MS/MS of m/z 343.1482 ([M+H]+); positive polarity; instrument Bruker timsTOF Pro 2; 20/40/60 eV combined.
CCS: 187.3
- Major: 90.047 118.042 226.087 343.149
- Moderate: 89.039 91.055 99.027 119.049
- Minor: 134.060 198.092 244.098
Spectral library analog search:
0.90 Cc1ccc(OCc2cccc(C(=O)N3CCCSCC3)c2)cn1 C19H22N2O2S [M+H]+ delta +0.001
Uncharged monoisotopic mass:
342.1402
Candidate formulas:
C14H25F2O5P (+0.5 ppm), C19H22N2O2S (+2.1 ppm), C11H19ClN10O (-6.6 ppm), C12H19FN8OS (+6.6 ppm), C12H27N2O5PS (+9.0 ppm); 66 CHNOPSFCl formulas within 10 ppm
Identify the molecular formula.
C19H22N2O2S
Major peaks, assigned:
226.087 C14H12NO2+, 119.049 C8H7O+, 118.042 C8H6O+, 91.055 C7H7+, 90.047 C7H6+
Output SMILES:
Cc1ccc(OCc2cccc(C(=O)NC3CCSCC3)c2)cn1
